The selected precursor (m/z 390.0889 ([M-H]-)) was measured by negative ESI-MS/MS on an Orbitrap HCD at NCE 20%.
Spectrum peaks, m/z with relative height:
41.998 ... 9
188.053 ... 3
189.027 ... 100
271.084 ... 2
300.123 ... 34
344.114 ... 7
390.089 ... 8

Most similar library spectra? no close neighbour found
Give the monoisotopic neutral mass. 391.0966
Possible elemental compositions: C19H16F3N3OS (-1.1 ppm), C15H25Cl2F2NO2S (+2.7 ppm), C12H13F4N9S (+2.8 ppm), C10H15F5N7O2P (+4.3 ppm); 79 CHNOPSFCl formulas within 5 ppm
Deduce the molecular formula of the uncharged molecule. C19H16F3N3OS
Give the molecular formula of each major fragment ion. 41.998 CNO-
How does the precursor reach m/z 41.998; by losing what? C18H15F3N2S
Identify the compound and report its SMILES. Cc1sc(CCNC(=O)c2ccc(C(F)(F)F)nc2)nc1-c1ccccc1
